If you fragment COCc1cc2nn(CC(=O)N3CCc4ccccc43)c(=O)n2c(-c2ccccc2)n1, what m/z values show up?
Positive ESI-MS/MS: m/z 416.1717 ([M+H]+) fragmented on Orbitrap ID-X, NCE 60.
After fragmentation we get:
|peak_mz|Int.|
|---|---|
|104.049|66|
|118.065|26|
|130.065|26|
|132.080|100|
|136.050|64|
|139.050|18|
|144.080|33|
|146.060|77|
|173.071|80|
|199.087|18|
|211.074|43|
|242.093|32|
